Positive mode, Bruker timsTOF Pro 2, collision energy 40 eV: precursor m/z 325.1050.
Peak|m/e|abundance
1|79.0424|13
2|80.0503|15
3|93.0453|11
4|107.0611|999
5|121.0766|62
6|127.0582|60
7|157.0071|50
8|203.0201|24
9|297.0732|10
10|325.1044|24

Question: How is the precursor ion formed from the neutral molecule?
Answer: [M+H]+
Question: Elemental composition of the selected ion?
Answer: C15H21N2O2S2+
Question: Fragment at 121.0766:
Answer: C7H9N2+
Question: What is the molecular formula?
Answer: C15H20N2O2S2
Question: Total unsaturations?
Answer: 7
Question: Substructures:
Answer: aniline nitrogen, sulfonamide, pyridine, thiophene
Question: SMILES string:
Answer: CCN(c1ccncc1)S(=O)(=O)c1ccc(C(C)(C)C)s1
